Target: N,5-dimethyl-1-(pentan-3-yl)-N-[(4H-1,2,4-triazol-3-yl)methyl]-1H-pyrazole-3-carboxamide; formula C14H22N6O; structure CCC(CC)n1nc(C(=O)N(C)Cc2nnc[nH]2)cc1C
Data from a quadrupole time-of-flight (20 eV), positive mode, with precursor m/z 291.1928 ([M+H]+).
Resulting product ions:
- over 30%: 291.1935 [C14H23N6O+]; 179.1189 [C10H15N2O+]
- 5 to 30%: 221.1154 [C9H13N6O+]; 109.0402 [C5H5N2O+]
